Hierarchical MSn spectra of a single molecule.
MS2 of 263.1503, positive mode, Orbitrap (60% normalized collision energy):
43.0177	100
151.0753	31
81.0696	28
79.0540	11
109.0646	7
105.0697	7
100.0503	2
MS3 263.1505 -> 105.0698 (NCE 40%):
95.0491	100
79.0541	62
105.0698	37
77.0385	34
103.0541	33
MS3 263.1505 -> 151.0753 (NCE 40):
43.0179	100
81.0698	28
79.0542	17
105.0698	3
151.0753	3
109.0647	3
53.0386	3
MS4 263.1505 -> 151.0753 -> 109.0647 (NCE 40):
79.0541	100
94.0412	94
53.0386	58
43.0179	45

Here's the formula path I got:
C13H19N4O2+ -(C5H10N4O2)-> C8H9+
C13H19N4O2+ -(C4H8N4)-> C9H11O2+ -(C2H2O)-> C7H9O+
ADDUCT: [M+H]+
FORMULA: C13H18N4O2
SMILES: CN(Cc1ncn[nH]1)C(=O)c1cc(C(C)C)oc1C
